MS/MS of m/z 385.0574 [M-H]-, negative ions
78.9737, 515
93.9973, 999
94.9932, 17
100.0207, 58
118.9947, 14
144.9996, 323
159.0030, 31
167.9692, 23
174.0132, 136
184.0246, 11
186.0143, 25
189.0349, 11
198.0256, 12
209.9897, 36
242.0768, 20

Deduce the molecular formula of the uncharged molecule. C15H19ClN4O2S2. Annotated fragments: 209.9897 C8H5ClN3S-, 174.0132 C8H4N3S-, 144.9996 C8H3NS-, 93.9973 CH4NO2S-, 78.9737 HNO2S-. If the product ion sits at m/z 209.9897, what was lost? C7H13NO2S. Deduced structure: CS(=O)(=O)NCC1CCN(c2ccc(-c3ccc(Cl)s3)nn2)CC1. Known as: N-({1-[6-(5-chlorothiophen-2-yl)pyridazin-3-yl]piperidin-4-yl}methyl)methanesulfonamide. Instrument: Bruker timsTOF Pro 2. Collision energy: 60 eV. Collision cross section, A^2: 200.1.
